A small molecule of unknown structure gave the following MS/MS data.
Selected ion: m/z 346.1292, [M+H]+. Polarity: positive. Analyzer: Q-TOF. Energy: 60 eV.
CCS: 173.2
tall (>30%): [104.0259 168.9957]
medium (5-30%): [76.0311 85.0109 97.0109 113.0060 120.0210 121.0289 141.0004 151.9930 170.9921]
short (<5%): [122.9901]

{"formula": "C16H21F2NO3S", "groups": "amide; benzene ring", "smiles": "CCS(=O)(=O)c1ccccc1C(=O)N(C)C1CCC(F)(F)CC1"}
